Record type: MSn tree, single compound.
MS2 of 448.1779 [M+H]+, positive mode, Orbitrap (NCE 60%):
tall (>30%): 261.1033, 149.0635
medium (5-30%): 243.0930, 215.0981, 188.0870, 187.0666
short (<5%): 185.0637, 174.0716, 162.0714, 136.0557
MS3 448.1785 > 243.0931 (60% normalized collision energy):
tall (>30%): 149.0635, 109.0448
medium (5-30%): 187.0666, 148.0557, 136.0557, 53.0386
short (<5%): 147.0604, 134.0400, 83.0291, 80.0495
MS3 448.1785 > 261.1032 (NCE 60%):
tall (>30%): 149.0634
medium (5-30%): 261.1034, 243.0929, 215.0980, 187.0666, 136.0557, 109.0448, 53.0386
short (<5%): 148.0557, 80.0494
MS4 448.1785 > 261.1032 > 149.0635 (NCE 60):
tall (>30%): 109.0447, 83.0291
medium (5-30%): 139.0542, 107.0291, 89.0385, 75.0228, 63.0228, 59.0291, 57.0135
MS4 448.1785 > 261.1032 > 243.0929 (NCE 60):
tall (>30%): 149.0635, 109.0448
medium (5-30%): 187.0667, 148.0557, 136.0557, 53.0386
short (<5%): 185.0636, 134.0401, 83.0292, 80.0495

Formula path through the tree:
C24H23FN5O3+ -(C10H11N3O2)-> C14H12FN2O+
1. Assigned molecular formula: C24H22FN5O3
2. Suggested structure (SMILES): Cc1ccc(-n2nc(C(=O)Nc3cccc(C4(C)NC(=O)NC4=O)c3)c3c2CCC3)c(F)c1
